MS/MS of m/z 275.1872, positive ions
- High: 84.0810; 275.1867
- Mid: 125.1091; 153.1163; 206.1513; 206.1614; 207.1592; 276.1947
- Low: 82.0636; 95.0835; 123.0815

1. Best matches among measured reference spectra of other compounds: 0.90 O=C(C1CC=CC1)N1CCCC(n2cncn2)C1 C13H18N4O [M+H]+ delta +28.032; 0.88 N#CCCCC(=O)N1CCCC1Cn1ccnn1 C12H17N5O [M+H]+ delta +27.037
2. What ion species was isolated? [M+H-H2O]+
3. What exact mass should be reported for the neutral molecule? 292.1899
4. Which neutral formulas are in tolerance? C15H24N4O2 (+1.9 ppm), C12H25FN4O3 (-2.0 ppm), C14H29ClN2O2 (-4.3 ppm), C8H21FN10O (+7.2 ppm); 10 CHNOPSFCl formulas within 10 ppm
5. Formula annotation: C15H24N4O2
6. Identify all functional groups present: amide; alcohol; piperidine
7. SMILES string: c1cn(C2CCCN(C(=O)CC3CCCCC3O)C2)nn1
8. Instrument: Bruker timsTOF Pro 2
9. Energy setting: 20 eV
10. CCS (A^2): 161.2
